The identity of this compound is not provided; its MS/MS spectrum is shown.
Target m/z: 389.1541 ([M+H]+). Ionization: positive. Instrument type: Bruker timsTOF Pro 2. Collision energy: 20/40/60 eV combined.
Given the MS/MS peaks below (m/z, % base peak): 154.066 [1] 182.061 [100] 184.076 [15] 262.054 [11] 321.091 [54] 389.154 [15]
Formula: C20H24N2O4S
Name: N-{[2-(3-methanesulfonylphenoxy)pyridin-3-yl]methyl}-5-oxaspiro[3.4]octan-7-amine
Smiles: CS(=O)(=O)c1cccc(Oc2ncccc2CNC2COC3(CCC3)C2)c1
